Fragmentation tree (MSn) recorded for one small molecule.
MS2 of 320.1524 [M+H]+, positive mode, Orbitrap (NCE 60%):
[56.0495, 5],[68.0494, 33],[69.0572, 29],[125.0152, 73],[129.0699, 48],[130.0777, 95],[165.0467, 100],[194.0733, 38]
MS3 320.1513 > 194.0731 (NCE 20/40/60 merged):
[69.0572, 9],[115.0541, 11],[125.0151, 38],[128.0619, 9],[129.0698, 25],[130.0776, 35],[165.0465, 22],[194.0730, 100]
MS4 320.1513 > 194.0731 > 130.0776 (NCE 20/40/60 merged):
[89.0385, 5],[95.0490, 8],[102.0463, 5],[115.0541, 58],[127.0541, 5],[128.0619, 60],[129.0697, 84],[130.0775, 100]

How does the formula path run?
C17H23ClN3O+ -(C6H10N2O)-> C11H13ClN+ -(CH3ClN)-> C10H10+
Q: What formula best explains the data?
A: C17H22ClN3O
Q: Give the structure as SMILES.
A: CC(C)(C)c1nnc(CN2CCCC2c2ccccc2Cl)o1
